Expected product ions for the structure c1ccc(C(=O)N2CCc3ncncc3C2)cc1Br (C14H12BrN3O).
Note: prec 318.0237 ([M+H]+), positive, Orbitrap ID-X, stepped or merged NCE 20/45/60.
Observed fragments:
| m/z | rel. int. | ion |
|---|---|---|
| 80.049 | 59 |  |
| 92.049 | 34 | C6H6N+ |
| 94.041 | 23 |  |
| 107.060 | 250 | C6H7N2+ |
| 109.076 | 25 | C6H9N2+ |
| 119.060 | 83 | C7H7N2+ |
| 135.055 | 20 |  |
| 137.071 | 62 |  |
| 172.960 | 111 |  |
| 182.944 | 696 | C7H4BrO+ |
| 300.013 | 20 | C14H11BrN3+ |
| 318.023 | 999 | C14H13BrN3O+ |
